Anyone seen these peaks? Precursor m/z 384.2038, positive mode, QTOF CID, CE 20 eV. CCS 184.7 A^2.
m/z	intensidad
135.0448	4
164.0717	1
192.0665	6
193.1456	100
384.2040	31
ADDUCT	[M+H]+
CANDIDATE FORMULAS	C12H27ClFN9O2 (+1.3 ppm), C20H25N5O3 (+2.0 ppm), C17H26F5N3O (-8.0 ppm); 54 CHNOPSFCl formulas within 10 ppm
FORMULA	C20H25N5O3
FRAGMENTS	193.1456 C10H17N4+, 192.0665 C10H10NO3+, 135.0448 C8H7O2+
DIAGNOSTIC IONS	135.0448 = methylenedioxybenzyl or methoxybenzoyl
GROUPS	amide, methoxy, benzene ring, piperazine, pyrazole
SMILES	COc1cccc(C(=O)NCC(=O)N2CCN(c3cc(C4CC4)n[nH]3)CC2)c1
